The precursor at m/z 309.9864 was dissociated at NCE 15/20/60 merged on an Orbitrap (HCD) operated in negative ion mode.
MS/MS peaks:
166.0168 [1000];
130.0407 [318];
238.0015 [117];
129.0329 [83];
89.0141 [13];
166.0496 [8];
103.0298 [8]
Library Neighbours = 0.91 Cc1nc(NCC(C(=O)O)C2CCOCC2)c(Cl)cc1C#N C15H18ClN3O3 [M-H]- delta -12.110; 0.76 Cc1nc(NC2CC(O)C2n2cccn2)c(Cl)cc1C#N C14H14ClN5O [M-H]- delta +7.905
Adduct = [M-H]-
Neutral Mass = 310.9945
Formula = C11H6ClN3O6
Precursor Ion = C11H5ClN3O6-
Class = Amino acids, peptides, and analogues
Name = Lodoxamide
Smiles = OC(=O)C(=O)Nc1cc(C#N)cc(NC(=O)C(=O)O)c1Cl
